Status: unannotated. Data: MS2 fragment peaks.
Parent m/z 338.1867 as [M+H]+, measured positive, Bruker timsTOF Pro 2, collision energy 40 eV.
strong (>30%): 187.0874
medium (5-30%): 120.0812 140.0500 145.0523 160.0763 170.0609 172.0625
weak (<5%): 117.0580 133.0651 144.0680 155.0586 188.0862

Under [M+H]+, neutral M equals 338.1867 - 1.0073 = 337.1794 Da.
30 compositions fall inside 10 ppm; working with C20H23N3O2 (+1.2 ppm; RDBE 11).
Given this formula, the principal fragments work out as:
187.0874 C11H11N2O+, loss of C9H13NO
172.0625 C10H8N2O+, loss of C10H16NO
170.0609 C11H8NO+, loss of C9H16N2O
140.0500 C10H6N+, loss of C10H18N2O2
133.0651 C9H9O+, loss of C11H15N3O
120.0812 C8H10N+, loss of C12H14N2O2
117.0580 C8H7N+, loss of C12H17N2O2
In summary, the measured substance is COc1ccc(-c2n[nH]cc2CNCC(OC)c2ccccc2)cc1, of composition C20H23N3O2.
